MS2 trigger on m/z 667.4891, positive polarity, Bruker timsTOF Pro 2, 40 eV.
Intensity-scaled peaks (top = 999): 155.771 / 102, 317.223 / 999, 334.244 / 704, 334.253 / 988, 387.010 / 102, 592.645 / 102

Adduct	[2M+H]+
Formula	C19H31N3O2
Precursor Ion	C38H63N6O4+
Groups	methoxy; secondary amine; urea; benzene ring; piperidine
Smiles	COc1ccc(CN(C)C(=O)NC2CC(C)(C)NC(C)(C)C2)cc1
